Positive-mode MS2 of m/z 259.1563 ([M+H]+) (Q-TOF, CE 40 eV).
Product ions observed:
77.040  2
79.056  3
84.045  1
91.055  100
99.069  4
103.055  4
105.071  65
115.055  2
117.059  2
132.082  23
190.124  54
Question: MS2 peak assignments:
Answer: 190.124 C12H16NO+; 132.082 C9H10N+; 105.071 C8H9+; 103.055 C8H7+; 91.055 C7H7+
Question: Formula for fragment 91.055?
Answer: C7H7+
Question: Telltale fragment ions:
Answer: 91.055 = benzyl/tropylium, 77.040 = phenyl
Question: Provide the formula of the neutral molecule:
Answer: C14H18N4O
Question: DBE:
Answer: 8
Question: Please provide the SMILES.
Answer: CC(Cn1cncn1)NC(=O)CCc1ccccc1
